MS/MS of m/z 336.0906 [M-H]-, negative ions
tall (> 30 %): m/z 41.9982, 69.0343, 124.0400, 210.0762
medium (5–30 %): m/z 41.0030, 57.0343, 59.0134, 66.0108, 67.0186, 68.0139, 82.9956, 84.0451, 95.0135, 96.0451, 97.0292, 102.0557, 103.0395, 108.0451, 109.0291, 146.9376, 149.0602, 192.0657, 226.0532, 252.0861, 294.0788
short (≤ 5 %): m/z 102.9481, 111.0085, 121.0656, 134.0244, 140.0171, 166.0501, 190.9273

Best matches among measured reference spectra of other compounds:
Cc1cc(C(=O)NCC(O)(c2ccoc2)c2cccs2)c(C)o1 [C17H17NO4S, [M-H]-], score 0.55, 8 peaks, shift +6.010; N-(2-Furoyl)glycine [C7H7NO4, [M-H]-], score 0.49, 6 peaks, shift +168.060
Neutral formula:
C16H19NO5S
Diagnostic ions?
59.0134 = acetate or sugar cross-ring ion, 41.9982 = cyanate
Q: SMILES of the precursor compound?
CC(=O)OC(C)(C)C(=O)NCC(O)(c1ccco1)c1cccs1
Compound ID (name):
1-((2-(furan-2-yl)-2-hydroxy-2-(thiophen-2-yl)ethyl)amino)-2-methyl-1-oxopropan-2-yl acetate
Instrument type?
Orbitrap ID-X, MSn scans merged into one pseudo-MS2
Collision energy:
stepped or merged NCE 15/20/40/60
